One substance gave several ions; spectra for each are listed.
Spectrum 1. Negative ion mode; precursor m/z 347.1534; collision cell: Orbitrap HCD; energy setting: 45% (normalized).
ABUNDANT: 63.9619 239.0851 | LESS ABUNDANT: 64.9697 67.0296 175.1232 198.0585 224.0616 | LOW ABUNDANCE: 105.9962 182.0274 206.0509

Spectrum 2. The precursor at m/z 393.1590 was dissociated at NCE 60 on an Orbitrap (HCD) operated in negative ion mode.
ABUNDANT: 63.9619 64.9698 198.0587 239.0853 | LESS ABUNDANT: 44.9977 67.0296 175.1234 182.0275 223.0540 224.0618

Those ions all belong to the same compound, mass 348.1607 from 347.1534 as [M-H]-, 348.1608 from 393.1590 as [M+HCOO]-.
What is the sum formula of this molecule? C17H24N4O2S
What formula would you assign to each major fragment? from the [M+HCOO]- precursor, 239.0853 C11H15N2O2S-; 198.0587 C9H12NO2S-; 182.0275 C8H8NO2S-; 64.9698 HO2S-; 63.9619 O2S-
Propose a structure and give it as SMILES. Cc1ccc(S(=O)(=O)NC2CC(Cn3cccn3)C2)cc1N(C)C
